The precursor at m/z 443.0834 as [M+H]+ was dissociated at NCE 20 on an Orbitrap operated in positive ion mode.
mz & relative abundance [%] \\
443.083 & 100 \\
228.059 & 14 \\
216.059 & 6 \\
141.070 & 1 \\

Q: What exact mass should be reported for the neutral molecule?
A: 442.0769
Q: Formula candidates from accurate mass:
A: C20H18N4O4S2 (-1.9 ppm), C14H15ClN8O7 (+2.0 ppm), C14H13F6N6O2P (+4.4 ppm); 176 CHNOPSFCl formulas within 5 ppm
Q: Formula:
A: C20H18N4O4S2
Q: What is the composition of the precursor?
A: C20H19N4O4S2+
Q: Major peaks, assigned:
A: 228.059 C12H10N3S+; 216.059 C11H10N3S+
Q: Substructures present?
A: sulfonamide; benzene ring; imidazole
Q: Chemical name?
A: N-({2-METHYL-6-PHENYLIMIDAZO[2,1-B][1,3,4]THIADIAZOL-5-YL}METHYL)-2,3-DIHYDRO-1,4-BENZODIOXINE-6-SULFONAMIDE
Q: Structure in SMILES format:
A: c12ccc(S(=O)(=O)NCc3c(-c4ccccc4)nc4sc(C)nn34)cc1OCCO2
